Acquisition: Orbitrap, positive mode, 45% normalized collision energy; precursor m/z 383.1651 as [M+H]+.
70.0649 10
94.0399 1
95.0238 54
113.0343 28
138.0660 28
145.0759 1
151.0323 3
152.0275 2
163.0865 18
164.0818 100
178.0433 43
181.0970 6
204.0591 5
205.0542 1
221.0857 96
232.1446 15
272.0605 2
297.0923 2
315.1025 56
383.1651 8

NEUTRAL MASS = 382.1576
CANDIDATE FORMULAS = C23H23FO4 (-0.6 ppm), C19H22N6OS (+0.6 ppm), C17H31ClO5S (-0.7 ppm), C14H26N2O10 (-2.4 ppm), C16H20F2N6O3 (+3.5 ppm); 51 CHNOPSFCl formulas within 5 ppm
FORMULA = C19H22N6OS
GROUPS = amide; piperazine; thiophene; pyrazole; pyrimidine
SMILES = O=C(c1ccnn1C1CCCC1)N1CCN(c2ncnc3ccsc23)CC1
